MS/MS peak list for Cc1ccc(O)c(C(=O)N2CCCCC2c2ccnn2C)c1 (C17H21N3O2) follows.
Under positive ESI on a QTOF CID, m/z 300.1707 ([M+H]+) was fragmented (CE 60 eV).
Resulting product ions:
low abundance, below 5%	121.076 [C7H9N2+] 109.077 [C6H9N2+]
less abundant, 5-30%	95.061 [C5H7N2+] 79.055 [C6H7+]
abundant, above 30% of base peak	135.045 [C8H7O2+] 107.050 [C7H7O+] 84.082 [C5H10N+] 83.061 [C4H7N2+] 77.039 [C6H5+]
Ion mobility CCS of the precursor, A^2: 174.7
